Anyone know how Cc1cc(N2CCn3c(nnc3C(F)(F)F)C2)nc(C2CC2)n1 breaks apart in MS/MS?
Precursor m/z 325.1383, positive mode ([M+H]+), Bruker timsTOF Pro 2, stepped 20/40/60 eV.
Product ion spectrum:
strong (>30%): 325.139
medium (5-30%): 133.077 162.103 174.103 188.119 297.123
weak (<5%): 93.054 160.088 176.119 200.118
CCS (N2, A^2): 177.2
